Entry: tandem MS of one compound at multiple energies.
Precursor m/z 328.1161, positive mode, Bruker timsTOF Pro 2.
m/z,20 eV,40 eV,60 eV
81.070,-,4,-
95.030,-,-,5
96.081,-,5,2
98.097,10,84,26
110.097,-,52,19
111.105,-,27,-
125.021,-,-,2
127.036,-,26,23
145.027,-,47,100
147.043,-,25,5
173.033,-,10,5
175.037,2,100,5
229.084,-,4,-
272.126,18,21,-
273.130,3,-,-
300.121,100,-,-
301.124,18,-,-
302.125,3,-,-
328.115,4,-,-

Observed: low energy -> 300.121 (C15H17F3NO2+) base peak; high energy -> 145.027 (C7H4F3+) base peak.
Question: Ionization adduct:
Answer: [M+H-NH3]+
Question: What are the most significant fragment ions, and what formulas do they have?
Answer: 300.121 C15H17F3NO2+, 272.126 C14H17F3NO+, 175.037 C8H6F3O+, 147.043 C7H6F3+, 145.027 C7H4F3+, 111.105 C7H13N+, 110.097 C7H12N+, 98.097 C6H12N+
Question: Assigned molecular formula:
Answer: C16H19F3N2O3
Question: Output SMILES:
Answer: CN(C(=O)COc1cccc(C(F)(F)F)c1)C1(C(N)=O)CCCC1
